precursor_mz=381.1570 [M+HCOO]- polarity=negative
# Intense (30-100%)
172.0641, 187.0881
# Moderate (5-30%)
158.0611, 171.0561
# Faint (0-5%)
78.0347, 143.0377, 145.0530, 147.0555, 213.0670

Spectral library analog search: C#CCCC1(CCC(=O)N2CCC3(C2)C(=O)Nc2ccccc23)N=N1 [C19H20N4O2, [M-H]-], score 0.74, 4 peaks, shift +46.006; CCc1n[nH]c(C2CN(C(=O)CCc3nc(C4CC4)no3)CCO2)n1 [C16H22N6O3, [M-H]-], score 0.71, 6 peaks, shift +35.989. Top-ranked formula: C19H20N4O2. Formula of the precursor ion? C20H21N4O4-. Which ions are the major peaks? 213.0670 C12H9N2O2-; 187.0881 C11H11N2O-; 172.0641 C10H8N2O-; 171.0561 C10H7N2O-; 158.0611 C10H8NO-. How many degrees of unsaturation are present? 12. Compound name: 3-[(2-methoxyquinolin-4-yl)methyl]-1-[1-(pyridin-4-yl)ethyl]urea. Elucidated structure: COc1cc(CNC(=O)NC(C)c2ccncc2)c2ccccc2n1. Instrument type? Bruker timsTOF Pro 2. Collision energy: 40 eV. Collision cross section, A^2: 266.6.
